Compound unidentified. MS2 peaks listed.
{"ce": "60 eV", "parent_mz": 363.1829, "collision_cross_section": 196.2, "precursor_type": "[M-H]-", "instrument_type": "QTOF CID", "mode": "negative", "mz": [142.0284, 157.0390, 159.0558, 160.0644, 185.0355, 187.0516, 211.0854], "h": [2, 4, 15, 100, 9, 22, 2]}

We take [M-H]-, so the intact neutral weighs 363.1829 + 1.0073 = 364.1902 Da.
Formula: C21H24N4O2, +0.7 ppm, RDBE 12 (one of 49 candidates at 10 ppm).
Major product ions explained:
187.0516 C10H7N2O2-, loss of C11H16N2
185.0355 C10H5N2O2-, loss of C11H18N2
160.0644 C9H8N2O-, loss of C12H15N2O
159.0558 C9H7N2O-, loss of C12H16N2O
157.0390 C9H5N2O-, loss of C12H18N2O
Compound: C#CCCC1(CCC(=O)Nc2ccc3c(c2)CCC(=O)N3CC2CC2)N=N1; Formula: C21H24N4O2
